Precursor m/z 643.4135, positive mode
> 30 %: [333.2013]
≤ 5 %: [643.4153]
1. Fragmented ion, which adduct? [2M+Na]+
2. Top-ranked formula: C14H26N6O2
3. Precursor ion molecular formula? C28H52N12NaO4+
4. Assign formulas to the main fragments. 333.2013 C14H26N6NaO2+
5. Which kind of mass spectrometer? Bruker timsTOF Pro 2
6. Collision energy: 20 eV
7. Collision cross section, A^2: 248.9
